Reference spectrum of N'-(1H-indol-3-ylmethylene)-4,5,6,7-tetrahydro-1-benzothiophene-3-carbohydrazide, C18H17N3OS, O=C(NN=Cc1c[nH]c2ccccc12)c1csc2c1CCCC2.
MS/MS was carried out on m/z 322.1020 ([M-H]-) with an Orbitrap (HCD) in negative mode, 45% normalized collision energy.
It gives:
m/z;rel. int.;Annotation
322.102;5.7;C18H16N3OS-
180.048;2.3;C9H10NOS-
143.061;28.9;C9H7N2-
141.045;100.0;C9H5N2-
116.050;8.3;C8H6N-
41.998;19.9;CNO-
